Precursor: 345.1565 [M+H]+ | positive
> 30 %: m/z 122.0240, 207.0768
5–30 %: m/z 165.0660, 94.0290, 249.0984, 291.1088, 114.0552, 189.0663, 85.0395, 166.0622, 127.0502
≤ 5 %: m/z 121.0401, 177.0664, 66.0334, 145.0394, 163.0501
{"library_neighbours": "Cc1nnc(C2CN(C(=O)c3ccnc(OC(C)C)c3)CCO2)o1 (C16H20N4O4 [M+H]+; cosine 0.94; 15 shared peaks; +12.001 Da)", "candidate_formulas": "C14H29FO4S2 (+0.3 ppm), C17H20N4O4 (+2.2 ppm), C12H29ClN4OS2 (+6.1 ppm), C14H30ClFN2S2 (-8.9 ppm); 60 CHNOPSFCl formulas within 10 ppm", "formula": "C17H20N4O4", "precursor_ion": "C17H21N4O4+", "fragments": "249.0984 C11H13N4O3+, 207.0768 C10H11N2O3+, 165.0660 C8H9N2O2+, 122.0240 C6H4NO2+, 94.0290 C5H4NO+", "smiles": "Cc1nnc(C2CN(C(=O)c3ccnc(OC4CCC4)c3)CCO2)o1", "instrument": "Bruker timsTOF Pro 2", "collision_energy": "40 eV", "ccs": "179.7"}
